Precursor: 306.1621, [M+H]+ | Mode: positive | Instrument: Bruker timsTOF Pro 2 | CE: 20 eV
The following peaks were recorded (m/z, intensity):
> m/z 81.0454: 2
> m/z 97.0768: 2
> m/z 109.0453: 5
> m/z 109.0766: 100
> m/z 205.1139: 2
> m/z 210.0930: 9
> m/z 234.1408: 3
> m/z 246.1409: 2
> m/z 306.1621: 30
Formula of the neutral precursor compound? C16H20FN3O2. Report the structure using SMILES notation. CCn1ccnc1CN(CCC(=O)O)Cc1ccc(F)cc1.
